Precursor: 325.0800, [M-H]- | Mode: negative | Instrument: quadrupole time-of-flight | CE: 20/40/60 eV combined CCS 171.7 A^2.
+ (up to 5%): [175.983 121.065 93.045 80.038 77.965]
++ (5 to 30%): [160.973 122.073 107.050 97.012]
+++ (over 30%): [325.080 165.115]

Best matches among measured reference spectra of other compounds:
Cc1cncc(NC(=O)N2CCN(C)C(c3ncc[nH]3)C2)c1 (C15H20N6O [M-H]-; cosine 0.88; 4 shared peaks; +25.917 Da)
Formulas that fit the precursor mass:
C13H18N4O2S2 (+0.5 ppm), C11H20FN2O4PS (+2.2 ppm), C17H17ClF2O2 (-3.8 ppm), C11H18O11 (+7.3 ppm); 80 CHNOPSFCl formulas within 10 ppm
Give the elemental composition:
C13H18N4O2S2
Putative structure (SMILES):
Cc1ccc(S(=O)(=O)N2CCN(C)C(c3ncc[nH]3)C2)s1
Best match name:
2-(1H-imidazol-2-yl)-1-methyl-4-[(5-methylthiophen-2-yl)sulfonyl]piperazine
